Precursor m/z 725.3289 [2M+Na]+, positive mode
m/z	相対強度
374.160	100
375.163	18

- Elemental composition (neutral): C19H21N5O2
- Calculate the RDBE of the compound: 12
- Instrument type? Bruker timsTOF Pro 2
- Which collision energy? 40 eV
- Collision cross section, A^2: 264.3
